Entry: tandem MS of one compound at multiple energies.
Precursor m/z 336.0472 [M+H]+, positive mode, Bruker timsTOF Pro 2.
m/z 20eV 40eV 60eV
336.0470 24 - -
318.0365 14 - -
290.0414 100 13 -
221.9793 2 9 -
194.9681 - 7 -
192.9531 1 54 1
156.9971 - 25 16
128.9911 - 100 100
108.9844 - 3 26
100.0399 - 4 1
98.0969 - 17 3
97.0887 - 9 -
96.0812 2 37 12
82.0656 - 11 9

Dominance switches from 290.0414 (C12H14ClFNO2S+) to 128.9911 (C6H3ClF+) across the collision energy range.
Question: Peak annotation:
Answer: 318.0365 C13H14ClFNO3S+; 290.0414 C12H14ClFNO2S+; 192.9531 C6H3ClFO2S+; 128.9911 C6H3ClF+; 108.9844 C6H2Cl+; 98.0969 C6H12N+; 96.0812 C6H10N+; 82.0656 C5H8N+
Question: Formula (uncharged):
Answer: C13H15ClFNO4S
Question: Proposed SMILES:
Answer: C1CN(S(=O)(=O)c2cc(F)cc(Cl)c2)CC(C)C1C(=O)O
Question: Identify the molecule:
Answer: 1-(3-chloro-5-fluorobenzenesulfonyl)-3-methylpiperidine-4-carboxylic acid
